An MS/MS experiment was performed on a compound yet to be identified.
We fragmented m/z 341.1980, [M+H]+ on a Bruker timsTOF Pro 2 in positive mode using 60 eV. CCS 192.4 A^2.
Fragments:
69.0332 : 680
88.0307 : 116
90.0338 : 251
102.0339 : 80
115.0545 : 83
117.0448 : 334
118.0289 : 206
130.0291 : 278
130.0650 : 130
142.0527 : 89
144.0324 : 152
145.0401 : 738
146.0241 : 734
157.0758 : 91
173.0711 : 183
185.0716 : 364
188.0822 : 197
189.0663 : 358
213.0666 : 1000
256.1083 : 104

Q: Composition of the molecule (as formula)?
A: C19H24N4O2
Q: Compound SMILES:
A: CCN(CCNC(=O)c1cccc(-c2noc(C3CC3)n2)c1)C1CC1
